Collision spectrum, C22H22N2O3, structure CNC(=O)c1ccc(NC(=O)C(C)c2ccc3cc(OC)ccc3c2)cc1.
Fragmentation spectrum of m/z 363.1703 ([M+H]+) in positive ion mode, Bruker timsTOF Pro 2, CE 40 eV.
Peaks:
BIG PEAKS | 185.0970
MID-SIZE PEAKS | 120.0448,153.0704,154.0778,155.0858,170.0737
SMALL PEAKS | 92.0499,94.0655,146.0240,151.0874,158.0729
